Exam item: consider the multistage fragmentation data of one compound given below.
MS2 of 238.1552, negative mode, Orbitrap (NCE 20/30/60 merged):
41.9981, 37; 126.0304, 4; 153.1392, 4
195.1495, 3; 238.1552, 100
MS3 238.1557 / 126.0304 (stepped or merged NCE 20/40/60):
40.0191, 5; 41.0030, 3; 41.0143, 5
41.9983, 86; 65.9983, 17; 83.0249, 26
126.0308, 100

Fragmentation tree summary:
C12H20N3O2-, minus C8H16 gives C4H4N3O2-
Adduct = [M-H]-
Formula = C12H21N3O2
Smiles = CCCCCCCCNc1cc(=O)[nH]c(=O)[nH]1
